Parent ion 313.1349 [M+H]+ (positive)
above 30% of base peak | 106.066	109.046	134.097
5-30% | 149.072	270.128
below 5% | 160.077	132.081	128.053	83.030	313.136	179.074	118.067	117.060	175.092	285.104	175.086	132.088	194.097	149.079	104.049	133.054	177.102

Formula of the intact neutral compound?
C18H17FN2O2
Unsaturation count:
11
Annotated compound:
1-[2-(2-fluorophenyl)acetyl]-1,2,3,4-tetrahydroquinoline-5-carboxamide
What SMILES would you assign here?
NC(=O)c1cccc2c1CCCN2C(=O)Cc1ccccc1F
MS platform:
Bruker timsTOF Pro 2
Energy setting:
40 eV
CCS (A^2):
240.3
